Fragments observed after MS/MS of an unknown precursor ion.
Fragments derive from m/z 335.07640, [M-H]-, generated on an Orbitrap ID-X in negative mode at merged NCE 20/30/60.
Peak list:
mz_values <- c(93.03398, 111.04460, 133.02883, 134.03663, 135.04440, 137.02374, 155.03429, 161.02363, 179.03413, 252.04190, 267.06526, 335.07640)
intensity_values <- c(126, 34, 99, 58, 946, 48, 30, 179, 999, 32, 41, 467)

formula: C16H16O8
np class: Shikimates and Phenylpropanoids > Phenylpropanoids (C6-C3) > Cinnamic acids and derivatives
name: 5-O-Caffeoylshikimic acid
smiles: O(C(=O)C=Cc1ccc(O)c(O)c1)C1CC(C(=O)O)=CC(O)C1O
